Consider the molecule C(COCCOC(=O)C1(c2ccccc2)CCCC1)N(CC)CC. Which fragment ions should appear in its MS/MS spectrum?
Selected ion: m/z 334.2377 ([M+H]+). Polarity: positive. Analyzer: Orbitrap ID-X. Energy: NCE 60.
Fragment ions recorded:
tall: 100.112 [C6H14N+] / 72.080 [C4H10N+] / 44.049 [C2H6N+] / 91.054 [C7H7+]
medium: 145.101 [C11H13+] / 73.028 [C3H5O2+] / 67.054 [C5H7+]
short: 45.033 [C2H5O+] / 105.033 [C7H5O+] / 149.059 [C9H9O2+] / 70.065 [C4H8N+]
